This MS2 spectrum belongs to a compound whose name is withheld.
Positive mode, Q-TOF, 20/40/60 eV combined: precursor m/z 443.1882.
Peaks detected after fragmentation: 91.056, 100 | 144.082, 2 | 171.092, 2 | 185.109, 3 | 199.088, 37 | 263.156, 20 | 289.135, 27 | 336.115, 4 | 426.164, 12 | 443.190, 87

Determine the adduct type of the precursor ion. [M+H]+. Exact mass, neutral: 442.1805. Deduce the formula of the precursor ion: C26H24FN4O2+. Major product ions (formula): 426.164 C26H21FN3O2+; 336.115 C19H15FN3O2+. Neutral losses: H3N (ammonia) to 426.164. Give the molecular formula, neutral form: C26H23FN4O2. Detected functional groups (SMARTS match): amide, benzene ring, pyrazole, aryl fluoride. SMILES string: Cc1ccc(-c2nn(Cc3ccccc3)cc2C(=O)Nc2ccc(F)c(C(N)=O)c2)cc1C.
